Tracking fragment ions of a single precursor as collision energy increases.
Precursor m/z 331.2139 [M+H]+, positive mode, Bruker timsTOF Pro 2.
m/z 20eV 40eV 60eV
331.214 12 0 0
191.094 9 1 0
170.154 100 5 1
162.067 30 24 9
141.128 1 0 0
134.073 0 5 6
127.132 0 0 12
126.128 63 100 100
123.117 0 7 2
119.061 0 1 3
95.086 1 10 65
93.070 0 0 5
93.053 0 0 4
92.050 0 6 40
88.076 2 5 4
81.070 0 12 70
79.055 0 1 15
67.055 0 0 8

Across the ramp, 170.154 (C10H20NO+) is the base peak at the low end and 126.128 (C8H16N+) at the high end.
FRAGMENTS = 170.154 C10H20NO+, 162.067 C8H8N3O+, 126.128 C8H16N+, 95.086 C7H11+, 92.050 C6H6N+, 81.070 C6H9+, 79.055 C6H7+
FORMULA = C18H26N4O2
SMILES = Cc1ccnc(-c2noc(CNC(CCO)C3CCCCC3)n2)c1
